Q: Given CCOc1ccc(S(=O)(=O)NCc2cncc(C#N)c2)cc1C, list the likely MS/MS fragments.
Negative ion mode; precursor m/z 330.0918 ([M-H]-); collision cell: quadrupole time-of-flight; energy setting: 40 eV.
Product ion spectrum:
103.0302 (999, C6H3N2-), 130.0414 (902, C7H4N3-), 236.0830 (464), 122.0373 (222), 199.0439 (154, C9H11O3S-), 106.0430 (131), 170.0045 (124), 76.0192 (84, C5H2N-), 135.0825 (68, C9H11O-), 107.0506 (51, C7H7O-), 220.0646 (41), 64.9704 (38, HO2S-)
